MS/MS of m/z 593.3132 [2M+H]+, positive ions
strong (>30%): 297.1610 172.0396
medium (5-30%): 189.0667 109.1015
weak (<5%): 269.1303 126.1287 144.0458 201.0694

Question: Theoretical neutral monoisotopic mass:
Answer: 296.1525
Question: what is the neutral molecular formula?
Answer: C18H20N2O2
Question: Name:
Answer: N-[(1-cyclopropylcyclobutyl)methyl]-1-oxo-1,2-dihydroisoquinoline-4-carboxamide
Question: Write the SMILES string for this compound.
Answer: O=C(NCC1(C2CC2)CCC1)c1c[nH]c(=O)c2ccccc12
Question: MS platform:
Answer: Bruker timsTOF Pro 2
Question: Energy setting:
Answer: stepped 20/40/60 eV
Question: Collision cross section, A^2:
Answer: 239.4
